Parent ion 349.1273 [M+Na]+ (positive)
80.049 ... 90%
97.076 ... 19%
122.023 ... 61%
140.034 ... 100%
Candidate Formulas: C17H18N4O3 (+0.6 ppm), C15H20F2N4S (+1.2 ppm), C10H18N10OS (-1.5 ppm), C10H24ClN6O2P (-1.9 ppm), C9H22N6O5S (+2.6 ppm); 23 CHNOPSFCl formulas within 5 ppm
Formula: C17H18N4O3
Precursor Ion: C17H18N4NaO3+
Smiles: CC(C)Cn1cccc(-c2nc(Cn3ccccc3=O)no2)c1=O
Instrument: Orbitrap ID-X
Collision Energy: NCE 60%
